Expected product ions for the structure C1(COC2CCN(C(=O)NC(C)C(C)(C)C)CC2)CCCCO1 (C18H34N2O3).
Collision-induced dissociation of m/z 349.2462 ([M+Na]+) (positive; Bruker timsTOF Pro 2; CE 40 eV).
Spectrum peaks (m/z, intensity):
**major (over 30%)** 222.147 [C11H21NNaO2+] 233.129 349.247 [C18H34N2NaO3+]
**moderate (5 to 30%)** 188.108
**minor (up to 5%)** 116.107 [C6H14NO+] 190.119 [C10H17NNaO+] 190.125
